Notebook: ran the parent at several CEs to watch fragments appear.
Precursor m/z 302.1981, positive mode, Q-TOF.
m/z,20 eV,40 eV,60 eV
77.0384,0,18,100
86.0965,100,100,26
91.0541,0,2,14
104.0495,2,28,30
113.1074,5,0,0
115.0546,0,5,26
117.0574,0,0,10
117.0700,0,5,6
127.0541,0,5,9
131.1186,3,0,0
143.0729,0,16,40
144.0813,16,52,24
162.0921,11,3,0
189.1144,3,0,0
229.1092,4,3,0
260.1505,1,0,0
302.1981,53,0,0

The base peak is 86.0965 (C5H12N+) when the collision energy is low and 77.0384 (C6H5+) when it is high.
{"adduct": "[M+H]+", "fragments": "86.0965 C5H12N+; 77.0384 C6H5+", "formula": "C16H23N5O", "smiles": "CC(NC(=O)CN(C)C(C)C)c1cn(-c2ccccc2)nn1"}
